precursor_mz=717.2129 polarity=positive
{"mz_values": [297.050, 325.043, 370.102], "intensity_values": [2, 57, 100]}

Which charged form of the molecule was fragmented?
[2M+Na]+
Determine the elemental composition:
C14H19F2N3O3S
rdbe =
6
Instrument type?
Bruker timsTOF Pro 2
Energy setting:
stepped 20/40/60 eV
CCS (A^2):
244.5
